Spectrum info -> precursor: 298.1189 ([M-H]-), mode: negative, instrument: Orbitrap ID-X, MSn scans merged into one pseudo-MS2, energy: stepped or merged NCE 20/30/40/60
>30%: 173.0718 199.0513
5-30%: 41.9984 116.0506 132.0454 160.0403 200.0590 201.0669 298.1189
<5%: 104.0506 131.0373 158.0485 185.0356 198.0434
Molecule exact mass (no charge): 299.1270. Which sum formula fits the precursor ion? C16H16N3O3-. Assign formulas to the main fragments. 201.0669 C11H9N2O2-; 199.0513 C11H7N2O2-; 173.0718 C10H9N2O-; 160.0403 C9H6NO2-; 41.9984 CNO-. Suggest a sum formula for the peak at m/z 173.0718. C10H9N2O-. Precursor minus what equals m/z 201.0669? C5H7NO. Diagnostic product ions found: 41.9984 = cyanate. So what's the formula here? C16H17N3O3. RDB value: 10. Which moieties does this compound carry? amide; lactam; benzene ring. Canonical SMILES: Cc1noc(-c2ccccc2)c1NC(=O)C1CCNC(=O)C1.
